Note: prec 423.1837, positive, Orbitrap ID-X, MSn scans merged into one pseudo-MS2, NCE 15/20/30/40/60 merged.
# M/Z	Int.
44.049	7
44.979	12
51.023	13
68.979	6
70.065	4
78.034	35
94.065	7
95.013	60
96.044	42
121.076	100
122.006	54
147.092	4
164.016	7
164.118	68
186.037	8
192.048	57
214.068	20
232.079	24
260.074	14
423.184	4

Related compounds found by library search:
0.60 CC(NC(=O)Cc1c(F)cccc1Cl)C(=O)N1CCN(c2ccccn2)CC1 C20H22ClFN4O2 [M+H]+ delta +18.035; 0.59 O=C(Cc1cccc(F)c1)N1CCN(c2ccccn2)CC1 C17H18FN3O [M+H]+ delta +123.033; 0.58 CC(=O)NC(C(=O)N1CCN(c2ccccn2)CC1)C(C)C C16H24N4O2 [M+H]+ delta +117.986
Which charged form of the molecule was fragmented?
[M+H]+
Formula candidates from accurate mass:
C23H26N4O2S (-2.9 ppm), C17H31ClF4N2OS (-4.1 ppm), C10H25F3N10O3S (-4.7 ppm); 82 CHNOPSFCl formulas within 5 ppm
Provide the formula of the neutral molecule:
C23H26N4O2S
Which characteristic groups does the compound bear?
amide, tertiary amine, pyridine, piperazine, furan, thiophene
Which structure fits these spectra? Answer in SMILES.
C1CN(Cc2c(NC(=O)c3ccco3)sc3c2CCCC3)CCN1c1ccccn1
